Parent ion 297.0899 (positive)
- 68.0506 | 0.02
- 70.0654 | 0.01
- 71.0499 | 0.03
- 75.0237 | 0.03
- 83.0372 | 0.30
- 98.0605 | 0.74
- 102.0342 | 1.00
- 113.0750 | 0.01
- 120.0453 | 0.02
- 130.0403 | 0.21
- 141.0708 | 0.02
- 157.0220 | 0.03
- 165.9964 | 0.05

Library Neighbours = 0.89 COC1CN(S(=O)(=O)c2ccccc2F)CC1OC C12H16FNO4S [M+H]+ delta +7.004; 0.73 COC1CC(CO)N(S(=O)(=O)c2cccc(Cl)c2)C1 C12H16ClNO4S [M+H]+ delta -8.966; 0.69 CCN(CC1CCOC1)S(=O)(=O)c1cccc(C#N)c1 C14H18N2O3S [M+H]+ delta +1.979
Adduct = [M+H]+
Neutral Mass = 296.0831
Formula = C13H16N2O4S
Smiles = COC1CN(S(=O)(=O)c2ccc(C#N)cc2)CC1OC
Instrument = Bruker timsTOF Pro 2
Collision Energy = 40 eV
Ccs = 164.3
